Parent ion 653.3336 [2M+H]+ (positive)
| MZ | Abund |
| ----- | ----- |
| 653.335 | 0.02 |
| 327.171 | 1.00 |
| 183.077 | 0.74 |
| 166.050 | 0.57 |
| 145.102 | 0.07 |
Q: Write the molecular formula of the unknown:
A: C19H22N2O3
Q: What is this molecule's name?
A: 2-(4-hydroxy-6-methyl-2-oxo-1,2-dihydropyridin-1-yl)-N-(1-methyl-1,2,3,4-tetrahydronaphthalen-1-yl)acetamide
Q: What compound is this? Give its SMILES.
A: Cc1cc(O)cc(=O)n1CC(=O)NC1(C)CCCc2ccccc21
Q: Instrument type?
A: Bruker timsTOF Pro 2
Q: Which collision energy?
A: 20 eV
Q: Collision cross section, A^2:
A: 251.1
